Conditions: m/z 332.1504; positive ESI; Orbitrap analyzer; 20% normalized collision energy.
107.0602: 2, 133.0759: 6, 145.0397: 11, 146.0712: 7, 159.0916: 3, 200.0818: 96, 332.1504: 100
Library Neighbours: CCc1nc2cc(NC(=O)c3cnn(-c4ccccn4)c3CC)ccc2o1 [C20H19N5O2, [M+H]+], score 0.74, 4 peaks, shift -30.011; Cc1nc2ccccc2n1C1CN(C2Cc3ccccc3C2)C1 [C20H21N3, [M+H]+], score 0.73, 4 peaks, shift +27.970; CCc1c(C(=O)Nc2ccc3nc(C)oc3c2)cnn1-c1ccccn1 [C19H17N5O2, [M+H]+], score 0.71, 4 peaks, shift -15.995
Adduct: [M+H]+
Neutral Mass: 331.1433
Formula: C19H17N5O
Smiles: c1(C)nc2ccccc2n1C1CN(c2cc(=O)n3ccccc3n2)C1
